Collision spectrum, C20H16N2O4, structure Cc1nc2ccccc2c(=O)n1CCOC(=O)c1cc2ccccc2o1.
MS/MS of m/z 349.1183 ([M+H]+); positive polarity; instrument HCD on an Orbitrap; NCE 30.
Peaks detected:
mass=189.0546;height=100
mass=187.0865;height=10
mass=145.0282;height=7
mass=349.1178;height=2
